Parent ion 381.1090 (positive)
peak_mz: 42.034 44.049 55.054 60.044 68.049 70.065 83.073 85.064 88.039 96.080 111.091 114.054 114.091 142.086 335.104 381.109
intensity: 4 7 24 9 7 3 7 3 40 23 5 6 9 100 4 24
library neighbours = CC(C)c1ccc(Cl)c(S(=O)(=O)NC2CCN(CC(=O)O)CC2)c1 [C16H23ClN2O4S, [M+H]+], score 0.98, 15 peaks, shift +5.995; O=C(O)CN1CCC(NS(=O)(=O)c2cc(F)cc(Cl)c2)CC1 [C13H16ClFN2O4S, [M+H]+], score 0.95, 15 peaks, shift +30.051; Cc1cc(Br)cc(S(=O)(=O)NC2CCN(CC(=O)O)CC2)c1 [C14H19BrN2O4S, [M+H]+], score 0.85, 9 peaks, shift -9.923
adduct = [M+H]+
neutral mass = 380.1018
candidate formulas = C15H19F3N2O4S (-0.1 ppm), C17H17FN2O7 (-0.7 ppm), C15H17ClF4N4O (-2.6 ppm), C18H13FN6O3 (-4.2 ppm); 85 CHNOPSFCl formulas within 5 ppm
formula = C15H19F3N2O4S
fragments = 142.086 C7H12NO2+, 88.039 C3H6NO2+, 55.054 C4H7+
groups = carboxylic acid, tertiary amine, sulfonamide, benzene ring, piperidine, trifluoromethyl
smiles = c1(S(=O)(=O)NC2CCN(CC(=O)O)CC2)ccc(C(F)(F)F)cc1C
instrument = Orbitrap ID-X
collision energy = stepped or merged NCE 20/30/60
